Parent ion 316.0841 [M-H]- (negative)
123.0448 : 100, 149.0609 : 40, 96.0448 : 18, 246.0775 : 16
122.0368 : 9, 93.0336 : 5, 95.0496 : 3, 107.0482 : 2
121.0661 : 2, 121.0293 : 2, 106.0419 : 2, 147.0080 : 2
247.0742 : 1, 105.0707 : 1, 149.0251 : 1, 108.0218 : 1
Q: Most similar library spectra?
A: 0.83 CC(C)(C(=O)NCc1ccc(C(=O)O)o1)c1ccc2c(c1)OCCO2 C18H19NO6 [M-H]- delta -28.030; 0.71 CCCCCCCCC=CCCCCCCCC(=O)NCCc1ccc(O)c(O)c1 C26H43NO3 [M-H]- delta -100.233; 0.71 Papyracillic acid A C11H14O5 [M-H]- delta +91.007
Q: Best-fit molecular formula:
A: C16H15NO6
Q: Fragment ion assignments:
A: 149.0609 C9H9O2-; 123.0448 C7H7O2-; 96.0448 C5H6NO-
Q: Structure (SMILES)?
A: C(=O)(Cc1ccc2c(c1)OCCO2)NCc1ccc(C(=O)O)o1
Q: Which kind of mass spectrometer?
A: Bruker timsTOF Pro 2
Q: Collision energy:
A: 40 eV
Q: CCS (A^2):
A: 191.7
